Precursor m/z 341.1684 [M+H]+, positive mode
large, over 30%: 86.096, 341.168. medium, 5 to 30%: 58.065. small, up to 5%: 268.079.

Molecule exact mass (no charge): 340.1609
Candidate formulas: C20H24N2OS (+0.6 ppm), C15H27F2O4P (-1.1 ppm), C17H22F2N2O3 (+3.7 ppm); 22 CHNOPSFCl formulas within 5 ppm
Formula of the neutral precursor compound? C20H24N2OS
Tentative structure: CCC(=O)c1ccc2c(c1)N(CCCN(C)C)c1ccccc1S2
Name: Propionylpromazine
Instrument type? Orbitrap ID-X
Collision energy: NCE 20
